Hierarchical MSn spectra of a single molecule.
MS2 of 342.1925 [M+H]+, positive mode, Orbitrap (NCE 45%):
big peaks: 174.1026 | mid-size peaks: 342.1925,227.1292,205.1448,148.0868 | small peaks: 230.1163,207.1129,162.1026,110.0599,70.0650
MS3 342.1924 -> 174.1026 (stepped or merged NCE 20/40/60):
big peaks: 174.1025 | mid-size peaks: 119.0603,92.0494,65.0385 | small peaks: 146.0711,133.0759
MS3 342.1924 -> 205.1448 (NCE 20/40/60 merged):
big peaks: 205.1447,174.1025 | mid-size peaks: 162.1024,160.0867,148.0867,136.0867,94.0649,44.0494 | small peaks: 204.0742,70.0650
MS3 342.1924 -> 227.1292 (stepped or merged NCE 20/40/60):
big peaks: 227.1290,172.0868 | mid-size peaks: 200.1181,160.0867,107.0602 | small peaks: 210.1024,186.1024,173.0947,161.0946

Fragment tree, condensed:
C18H24N5O2+ -(C8H12N2O2)-> C10H12N3+
C18H24N5O2+ -(C7H7NO2)-> C11H17N4+
C18H24N5O2+ -(C5H9NO2)-> C13H15N4+
{"formula": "C18H23N5O2", "smiles": "Cc1noc(C)c1CC(=O)N(C)C1CN(c2cc3c(nn2)CCC3)C1"}
